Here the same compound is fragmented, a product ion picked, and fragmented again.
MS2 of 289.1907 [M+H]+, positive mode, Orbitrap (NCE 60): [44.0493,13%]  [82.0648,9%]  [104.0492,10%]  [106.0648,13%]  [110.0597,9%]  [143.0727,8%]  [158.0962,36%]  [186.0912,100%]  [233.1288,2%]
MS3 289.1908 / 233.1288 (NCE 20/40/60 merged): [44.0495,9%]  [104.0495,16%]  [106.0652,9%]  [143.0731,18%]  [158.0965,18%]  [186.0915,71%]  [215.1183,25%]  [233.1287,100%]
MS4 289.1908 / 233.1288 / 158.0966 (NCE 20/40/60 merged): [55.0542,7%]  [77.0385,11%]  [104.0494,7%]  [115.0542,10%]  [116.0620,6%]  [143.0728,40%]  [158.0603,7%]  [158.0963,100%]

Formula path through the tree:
C17H25N2O2+, minus C4H8 gives C13H17N2O2+, minus C2H5NO2 gives C11H12N+
Determine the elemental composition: C17H24N2O2
Annotation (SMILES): CC(C)(C)OC(=O)C12CNCC1CN(c1ccccc1)C2
